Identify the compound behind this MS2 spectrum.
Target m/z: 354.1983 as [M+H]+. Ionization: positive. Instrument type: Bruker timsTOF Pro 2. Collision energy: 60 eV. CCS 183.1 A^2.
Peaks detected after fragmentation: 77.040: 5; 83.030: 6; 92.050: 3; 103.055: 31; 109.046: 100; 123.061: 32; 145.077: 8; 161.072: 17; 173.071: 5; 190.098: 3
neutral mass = 353.1903
precursor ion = C21H25FN3O+
fragments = 190.098 C10H12N3O+, 173.071 C10H9N2O+, 161.072 C9H9N2O+, 123.061 C8H8F+, 109.046 C7H6F+
diagnostic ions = 109.046 = fluorobenzyl
formula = C21H24FN3O
rdbe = 11
groups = secondary amine; benzene ring; pyridine; pyrimidine; aryl fluoride
smiles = c12nc(CNC(c3ccc(F)cc3)C(C)(C)C)cc(=O)n1cccc2C
